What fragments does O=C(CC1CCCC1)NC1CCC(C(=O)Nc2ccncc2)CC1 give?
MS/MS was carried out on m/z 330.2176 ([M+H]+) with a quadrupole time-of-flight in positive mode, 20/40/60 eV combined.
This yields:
* (160.1127 1.000)
* (158.0971 0.669)
* (330.2177 0.521)
* (156.1026 0.519)
* (95.0608 0.396)
* (203.1189 0.291)
* (128.1075 0.273)
* (201.1026 0.272)
* (143.0733 0.205)
* (130.1232 0.200)
* (91.0547 0.187)
* (118.0658 0.184)
CCS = 178.0
